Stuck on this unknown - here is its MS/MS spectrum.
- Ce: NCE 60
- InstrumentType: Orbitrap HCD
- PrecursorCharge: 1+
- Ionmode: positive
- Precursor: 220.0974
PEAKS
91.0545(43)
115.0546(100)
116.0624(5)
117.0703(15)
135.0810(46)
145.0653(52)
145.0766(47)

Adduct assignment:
[M+H]+
Monoisotopic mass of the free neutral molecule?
219.0895
Calculated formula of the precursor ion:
C12H14NO3+
Determine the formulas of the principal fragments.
145.0653 C10H9O+; 117.0703 C9H9+; 116.0624 C9H8+; 115.0546 C9H7+; 91.0545 C7H7+
What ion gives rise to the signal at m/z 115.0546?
C9H7+
NEUTRAL_LOSSES:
C2H5NO2 (glycine) to 145.0653
Which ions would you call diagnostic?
91.0545 = benzyl/tropylium
Which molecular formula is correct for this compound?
C12H13NO3
Index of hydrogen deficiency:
7
Present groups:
carboxylic acid, amide, benzene ring
Which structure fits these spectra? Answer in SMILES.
O=C(O)CNC(=O)c1ccc2c(c1)CCC2
